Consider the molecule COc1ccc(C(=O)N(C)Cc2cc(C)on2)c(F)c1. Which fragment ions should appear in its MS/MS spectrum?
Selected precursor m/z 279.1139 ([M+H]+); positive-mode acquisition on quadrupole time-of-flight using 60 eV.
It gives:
# Product m/z;INTENSITY
75.0229;14
77.0385;32
81.0136;7
82.0212;27
95.0291;63
97.0451;11
110.0164;100
153.0353;48
Collision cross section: 158.1
